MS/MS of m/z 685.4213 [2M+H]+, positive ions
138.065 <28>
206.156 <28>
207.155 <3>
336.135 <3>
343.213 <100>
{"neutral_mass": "342.2056", "formula": "C19H26N4O2", "fragments": "343.213 C19H27N4O2+; 138.065 C6H8N3O+", "groups": "phenol, urea, benzene ring, piperidine, pyrazole", "smiles": "Cc1cc(NC(=O)N2CCC(CCc3ccc(O)cc3)CC2)n(C)n1", "instrument": "Bruker timsTOF Pro 2", "collision_energy": "40 eV", "ccs": "265.9"}
